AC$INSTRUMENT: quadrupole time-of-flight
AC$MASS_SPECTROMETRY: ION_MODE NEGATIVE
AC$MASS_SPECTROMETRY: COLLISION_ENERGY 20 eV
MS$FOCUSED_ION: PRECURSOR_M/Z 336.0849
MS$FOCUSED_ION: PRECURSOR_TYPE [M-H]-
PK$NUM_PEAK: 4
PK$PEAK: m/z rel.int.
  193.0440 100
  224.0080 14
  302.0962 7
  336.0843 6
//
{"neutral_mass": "337.0919", "formula": "C15H19N3O2S2", "precursor_ion": "C15H18N3O2S2-", "fragments": "224.0080 C9H8N2OS2-, 193.0440 C9H9N2OS-", "groups": "amide; thioether; thiophene; pyrimidine", "smiles": "Cc1sc2nc(CSC(C)C(=O)NC3CC3)[nH]c(=O)c2c1C"}
